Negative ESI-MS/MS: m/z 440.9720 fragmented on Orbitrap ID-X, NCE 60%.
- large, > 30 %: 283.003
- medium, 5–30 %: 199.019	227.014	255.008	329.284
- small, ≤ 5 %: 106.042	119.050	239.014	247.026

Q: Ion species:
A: [M-H]-
Q: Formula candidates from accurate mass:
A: C17H12Cl2N2O6S (-0.1 ppm), C23H10Cl2F2OS (-1.1 ppm), C14H10Cl2F6O5 (-3.8 ppm); 168 CHNOPSFCl formulas within 5 ppm
Q: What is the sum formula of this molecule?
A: C17H12Cl2N2O6S
Q: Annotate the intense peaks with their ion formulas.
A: 283.003 C10H7N2O6S-, 255.008 C9H7N2O5S-
Q: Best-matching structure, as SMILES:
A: NC(=O)Nc1c(C(=O)c2ccc(Cl)cc2Cl)oc2cc(OS(C)(=O)=O)ccc12
Q: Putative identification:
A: Lirimilast
